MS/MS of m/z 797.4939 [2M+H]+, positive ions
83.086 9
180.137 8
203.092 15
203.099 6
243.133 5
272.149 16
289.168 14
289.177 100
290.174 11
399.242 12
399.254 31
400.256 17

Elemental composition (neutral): C21H30N6O2. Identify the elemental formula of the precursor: C42H61N12O4+. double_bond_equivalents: 10. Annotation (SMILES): Cc1nn(C)c(C)c1-c1cc(C(=O)NC2CCN(C(=O)C3CCCCC3)C2)[nH]n1. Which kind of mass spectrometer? Bruker timsTOF Pro 2. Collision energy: 60 eV. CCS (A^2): 277.8.
